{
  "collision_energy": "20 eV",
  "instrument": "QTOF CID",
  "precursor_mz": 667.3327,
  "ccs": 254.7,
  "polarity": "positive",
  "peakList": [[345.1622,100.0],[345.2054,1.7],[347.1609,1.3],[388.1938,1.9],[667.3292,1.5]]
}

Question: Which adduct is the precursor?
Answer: [2M+Na]+
Question: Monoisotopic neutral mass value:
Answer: 322.1715
Question: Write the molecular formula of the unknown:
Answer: C17H26N2O2S
